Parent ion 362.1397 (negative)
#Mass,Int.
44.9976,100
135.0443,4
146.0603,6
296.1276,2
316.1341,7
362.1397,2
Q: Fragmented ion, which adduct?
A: [M+HCOO]-
Q: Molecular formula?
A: C18H20FNO3
Q: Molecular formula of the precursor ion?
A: C19H21FNO5-
Q: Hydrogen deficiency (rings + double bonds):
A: 9
Q: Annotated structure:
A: O=C(CCc1ccccc1F)NCC1(O)CCCc2occc21
Q: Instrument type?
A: Orbitrap ID-X
Q: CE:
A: merged NCE 15/20/60
